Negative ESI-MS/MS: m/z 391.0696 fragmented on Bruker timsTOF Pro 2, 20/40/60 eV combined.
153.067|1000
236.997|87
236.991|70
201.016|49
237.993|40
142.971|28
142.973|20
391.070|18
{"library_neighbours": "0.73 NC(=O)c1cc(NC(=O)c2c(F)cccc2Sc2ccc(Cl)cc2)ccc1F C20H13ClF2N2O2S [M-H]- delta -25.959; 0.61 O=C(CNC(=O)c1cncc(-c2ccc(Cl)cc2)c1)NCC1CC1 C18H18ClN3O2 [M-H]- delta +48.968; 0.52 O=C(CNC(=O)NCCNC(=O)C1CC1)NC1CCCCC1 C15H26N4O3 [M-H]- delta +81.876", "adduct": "[M-H]-", "formula": "C19H18ClFN2O2S", "fragments": "153.067 C7H9N2O2-", "smiles": "CC1CCNC(=O)C1NC(=O)c1c(F)cccc1Sc1ccc(Cl)cc1", "name": "2-[(4-chlorophenyl)sulfanyl]-6-fluoro-N-(4-methyl-2-oxopiperidin-3-yl)benzamide"}
